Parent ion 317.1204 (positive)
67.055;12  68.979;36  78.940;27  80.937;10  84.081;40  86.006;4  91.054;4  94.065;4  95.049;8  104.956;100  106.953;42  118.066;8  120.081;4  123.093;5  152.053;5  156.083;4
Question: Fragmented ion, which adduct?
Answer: [M+H]+
Question: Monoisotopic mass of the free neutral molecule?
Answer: 316.1125
Question: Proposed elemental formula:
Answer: C13H21ClN4OS
Question: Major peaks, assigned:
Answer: 123.093 C7H11N2+; 120.081 C8H10N+; 95.049 C6H7O+; 94.065 C6H8N+; 84.081 C5H10N+; 67.055 C5H7+
Question: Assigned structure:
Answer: C1(NCc2nnsc2Cl)(C(=O)NCC(C)C)CCCC1
Question: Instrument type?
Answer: Bruker timsTOF Pro 2
Question: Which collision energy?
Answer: 60 eV
Question: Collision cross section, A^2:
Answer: 175.1
